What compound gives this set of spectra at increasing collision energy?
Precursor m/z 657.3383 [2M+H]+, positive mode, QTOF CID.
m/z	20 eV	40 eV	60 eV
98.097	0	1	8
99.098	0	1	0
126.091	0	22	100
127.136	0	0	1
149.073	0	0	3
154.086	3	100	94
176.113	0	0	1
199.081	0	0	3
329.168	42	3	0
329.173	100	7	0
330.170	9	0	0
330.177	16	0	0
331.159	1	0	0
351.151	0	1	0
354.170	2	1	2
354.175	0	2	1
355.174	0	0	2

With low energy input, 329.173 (C16H21N6O2+) is the prominent product ion; with high energy input, 126.091 (C7H12NO+) is.
Elemental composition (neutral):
C16H20N6O2
What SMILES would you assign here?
Cn1nnnc1-c1cccc(NC(=O)CN2CCCCCC2=O)c1
